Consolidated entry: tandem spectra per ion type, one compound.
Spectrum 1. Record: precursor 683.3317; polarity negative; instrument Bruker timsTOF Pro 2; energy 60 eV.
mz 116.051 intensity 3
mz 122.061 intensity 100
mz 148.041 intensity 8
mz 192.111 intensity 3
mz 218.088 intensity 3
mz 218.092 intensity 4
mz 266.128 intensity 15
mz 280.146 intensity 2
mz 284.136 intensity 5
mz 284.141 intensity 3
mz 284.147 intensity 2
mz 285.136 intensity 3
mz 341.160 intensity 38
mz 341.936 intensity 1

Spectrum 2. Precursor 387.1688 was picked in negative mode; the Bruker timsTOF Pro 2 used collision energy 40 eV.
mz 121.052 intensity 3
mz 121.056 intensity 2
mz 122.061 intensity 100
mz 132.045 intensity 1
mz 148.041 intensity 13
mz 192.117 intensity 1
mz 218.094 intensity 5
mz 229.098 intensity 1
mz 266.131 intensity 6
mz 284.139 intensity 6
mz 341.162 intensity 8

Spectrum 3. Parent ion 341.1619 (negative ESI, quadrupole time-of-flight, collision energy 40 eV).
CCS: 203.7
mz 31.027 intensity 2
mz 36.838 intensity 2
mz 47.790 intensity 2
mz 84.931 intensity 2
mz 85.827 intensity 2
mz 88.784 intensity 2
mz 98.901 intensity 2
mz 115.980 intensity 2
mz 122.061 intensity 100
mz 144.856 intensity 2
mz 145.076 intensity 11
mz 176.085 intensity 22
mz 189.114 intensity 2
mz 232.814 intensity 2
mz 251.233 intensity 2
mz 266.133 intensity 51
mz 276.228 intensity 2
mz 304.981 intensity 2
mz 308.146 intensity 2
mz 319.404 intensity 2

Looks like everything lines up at 342.1695 from 683.3317 as [2M-H]-, 342.1706 from 387.1688 as [M+HCOO]-, 342.1692 from 341.1619 as [M-H]- neutral.
1. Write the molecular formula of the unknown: C18H22N4O3
2. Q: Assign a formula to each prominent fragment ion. from the [M-H]- precursor, 176.085 C9H10N3O-; 145.076 C9H9N2-; 122.061 C7H8NO-
3. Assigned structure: Cc1ccc(O)c(NC(=O)C2CCC(=O)N(C)C2c2cnn(C)c2)c1
